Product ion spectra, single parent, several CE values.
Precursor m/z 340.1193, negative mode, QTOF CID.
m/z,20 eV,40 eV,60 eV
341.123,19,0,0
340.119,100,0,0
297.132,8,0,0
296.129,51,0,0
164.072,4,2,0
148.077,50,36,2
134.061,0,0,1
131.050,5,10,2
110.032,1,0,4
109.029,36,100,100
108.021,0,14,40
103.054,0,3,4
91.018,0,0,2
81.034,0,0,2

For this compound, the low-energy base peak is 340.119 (C19H18NO5-) and the high-energy base peak is 109.029 (C6H5O2-).
1. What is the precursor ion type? [M-H]-
2. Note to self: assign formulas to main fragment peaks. 296.129 C18H18NO3-, 148.077 C9H10NO-, 109.029 C6H5O2-, 108.021 C6H4O2-
3. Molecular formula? C19H19NO5
4. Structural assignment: O=C(CCc1ccccc1C(=O)O)NCC1COc2ccccc2O1
